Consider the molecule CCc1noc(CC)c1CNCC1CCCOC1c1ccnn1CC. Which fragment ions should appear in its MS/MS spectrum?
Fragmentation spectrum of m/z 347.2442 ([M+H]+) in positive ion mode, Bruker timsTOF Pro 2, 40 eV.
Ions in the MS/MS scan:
82.0656  13% <C5H8N+>; 109.0768  2% <C6H9N2+>; 110.0606  100% <C6H8NO+>; 135.0922  3% <C8H11N2+>; 138.0921  10% <C8H12NO+>
181.1345  61% <C10H17N2O+>; 193.1343  8% <C11H17N2O+>; 318.2176  7% <C18H28N3O2+>
Collision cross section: 184.1
